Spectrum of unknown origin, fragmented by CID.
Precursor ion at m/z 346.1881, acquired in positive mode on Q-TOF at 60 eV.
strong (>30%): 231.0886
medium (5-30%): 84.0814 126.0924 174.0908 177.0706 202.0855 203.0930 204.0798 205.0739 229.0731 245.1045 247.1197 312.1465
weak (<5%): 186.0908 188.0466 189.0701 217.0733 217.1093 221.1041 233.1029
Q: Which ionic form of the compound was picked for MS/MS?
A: [M+H]+
Q: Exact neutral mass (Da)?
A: 345.1801
Q: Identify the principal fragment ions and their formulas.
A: 312.1465 C16H18N5O2+; 247.1197 C12H15N4O2+; 245.1045 C12H13N4O2+; 231.0886 C11H11N4O2+; 205.0739 C9H9N4O2+; 203.0930 C10H11N4O+; 126.0924 C7H12NO+; 84.0814 C5H10N+
Q: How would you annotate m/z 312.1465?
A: C16H18N5O2+
Q: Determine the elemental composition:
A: C17H23N5O3
Q: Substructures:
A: amide, methoxy, aniline nitrogen, benzene ring, piperazine, pyrimidine
Q: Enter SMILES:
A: COc1cc2nc(N3CCN(C(C)=O)CC3C)nc(N)c2cc1OC
